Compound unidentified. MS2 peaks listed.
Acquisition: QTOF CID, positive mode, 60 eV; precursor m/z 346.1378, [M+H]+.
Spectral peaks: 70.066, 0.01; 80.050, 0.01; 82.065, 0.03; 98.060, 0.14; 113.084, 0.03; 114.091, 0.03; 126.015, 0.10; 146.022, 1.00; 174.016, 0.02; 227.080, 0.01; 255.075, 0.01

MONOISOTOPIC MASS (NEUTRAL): 345.1300
Precursor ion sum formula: C15H19F3N3O3+
Determine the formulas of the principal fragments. 146.022 C6H3F3N+, 126.015 C6H2F2N+, 114.091 C6H12NO+, 98.060 C5H8NO+, 82.065 C5H8N+
Fragment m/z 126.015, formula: C6H2F2N+
Lost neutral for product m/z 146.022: C9H16N2O3
So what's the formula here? C15H18F3N3O3
Rings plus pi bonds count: 7
Can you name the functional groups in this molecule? amide, methoxy, pyridine, pyrrolidine, trifluoromethyl
Please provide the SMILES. C1CCN(C(=O)c2ncccc2C(F)(F)F)C1(COC)C(=O)NC
